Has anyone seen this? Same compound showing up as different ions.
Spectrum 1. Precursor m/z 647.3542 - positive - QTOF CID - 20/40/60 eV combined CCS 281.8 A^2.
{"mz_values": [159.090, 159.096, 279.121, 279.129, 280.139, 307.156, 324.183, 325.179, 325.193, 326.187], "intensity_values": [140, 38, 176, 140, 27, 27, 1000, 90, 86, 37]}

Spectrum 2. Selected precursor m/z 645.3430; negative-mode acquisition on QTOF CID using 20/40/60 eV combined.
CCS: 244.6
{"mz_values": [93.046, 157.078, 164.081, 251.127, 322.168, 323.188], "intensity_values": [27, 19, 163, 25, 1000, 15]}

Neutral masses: 323.1735 from 647.3542 as [2M+H]+; 323.1751 from 645.3430 as [2M-H]-.
{"formula": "C18H21N5O", "fragments": "from the [2M-H]- precursor, 322.168 C18H20N5O-, 164.081 C8H10N3O-", "name": "6-{[3-(1H-1,3-benzodiazol-2-yl)propyl]amino}-N-ethylpyridine-3-carboxamide", "smiles": "CCNC(=O)c1ccc(NCCCc2nc3ccccc3[nH]2)nc1"}
